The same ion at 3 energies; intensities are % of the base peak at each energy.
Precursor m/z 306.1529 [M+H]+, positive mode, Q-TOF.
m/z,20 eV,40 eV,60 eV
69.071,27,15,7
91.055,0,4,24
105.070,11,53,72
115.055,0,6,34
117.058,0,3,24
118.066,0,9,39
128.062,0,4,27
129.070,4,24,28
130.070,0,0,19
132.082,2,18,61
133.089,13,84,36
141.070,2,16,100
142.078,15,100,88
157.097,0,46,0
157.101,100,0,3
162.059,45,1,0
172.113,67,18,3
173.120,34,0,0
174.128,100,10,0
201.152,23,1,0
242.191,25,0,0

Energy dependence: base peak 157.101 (C12H13+) at low CE -> 141.070 (C11H9+) at high CE.
fragments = 174.128 C12H16N+; 173.120 C12H15N+; 172.113 C12H14N+; 162.059 C6H12NO2S+; 157.101 C12H13+; 142.078 C11H10+; 141.070 C11H9+; 130.070 C6H12NS+
formula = C17H23NO2S
smiles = Cc1ccc(C23CC2CN(S(=O)(=O)C2(C)CC2C)C3)cc1
